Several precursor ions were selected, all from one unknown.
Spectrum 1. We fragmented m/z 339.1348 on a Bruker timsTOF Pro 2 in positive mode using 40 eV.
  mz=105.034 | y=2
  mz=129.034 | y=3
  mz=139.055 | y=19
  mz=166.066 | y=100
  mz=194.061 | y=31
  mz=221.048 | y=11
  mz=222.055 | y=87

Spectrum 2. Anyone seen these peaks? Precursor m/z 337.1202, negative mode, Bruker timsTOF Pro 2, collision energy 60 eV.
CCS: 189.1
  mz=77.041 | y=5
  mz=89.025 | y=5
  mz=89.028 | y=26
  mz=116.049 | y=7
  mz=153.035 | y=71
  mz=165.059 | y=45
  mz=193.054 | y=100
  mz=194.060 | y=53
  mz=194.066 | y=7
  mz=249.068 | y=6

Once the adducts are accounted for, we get 338.1275 from 339.1348 as [M+H]+, 338.1275 from 337.1202 as [M-H]-.
Formula: C19H18N2O4
Fragments: from the [M-H]- precursor, 249.068 C15H9N2O2-; 194.060 C13H8NO-; 193.054 C13H7NO-; 165.059 C12H7N-; 89.028 C6H3N-
Smiles: O=C(NCC1COCCO1)c1ccc2noc(-c3ccccc3)c2c1
